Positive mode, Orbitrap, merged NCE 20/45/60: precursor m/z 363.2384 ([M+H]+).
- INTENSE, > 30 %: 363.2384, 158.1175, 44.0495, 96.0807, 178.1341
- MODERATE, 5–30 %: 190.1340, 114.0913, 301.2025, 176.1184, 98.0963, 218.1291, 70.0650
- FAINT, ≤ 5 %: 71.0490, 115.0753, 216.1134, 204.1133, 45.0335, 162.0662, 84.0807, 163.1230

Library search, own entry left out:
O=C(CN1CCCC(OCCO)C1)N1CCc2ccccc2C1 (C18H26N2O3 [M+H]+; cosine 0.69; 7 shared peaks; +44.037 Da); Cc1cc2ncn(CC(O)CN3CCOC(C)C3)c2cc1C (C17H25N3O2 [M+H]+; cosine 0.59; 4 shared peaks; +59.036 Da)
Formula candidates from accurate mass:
C14H31ClN8O (+0.5 ppm), C17H32F2N4S (-1.2 ppm), C19H30N4O3 (-1.8 ppm), C12H30N10OS (-3.7 ppm), C17H29F3N4O (+4.9 ppm); 12 CHNOPSFCl formulas within 5 ppm
Proposed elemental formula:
C19H30N4O3
Rings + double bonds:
7
What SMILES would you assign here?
O=C(CN1CCC(OCCO)CC1)Nc1ccc(N2CCCCC2)nc1
